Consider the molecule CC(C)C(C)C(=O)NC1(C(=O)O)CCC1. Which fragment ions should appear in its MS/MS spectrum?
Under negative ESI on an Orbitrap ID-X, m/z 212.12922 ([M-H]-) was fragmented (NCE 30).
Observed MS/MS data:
114.05552 999
212.12833 597
140.10748 457
184.09711 164
96.04499 96
168.13866 61
114.09189 55
113.09670 53
97.02901 37
152.10748 29
41.99810 27
144.06596 25
40.01884 22
